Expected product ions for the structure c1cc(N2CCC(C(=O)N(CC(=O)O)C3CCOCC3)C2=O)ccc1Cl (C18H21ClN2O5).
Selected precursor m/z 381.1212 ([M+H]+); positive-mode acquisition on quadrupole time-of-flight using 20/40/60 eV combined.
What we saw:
83.049 5
85.065 6
114.092 5
130.066 7
138.011 13
166.042 8
194.038 57
222.033 100
240.043 6
251.059 69
279.053 19
297.064 81
309.064 5
335.117 8
363.112 24
381.121 14
Ion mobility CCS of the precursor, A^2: 191.2
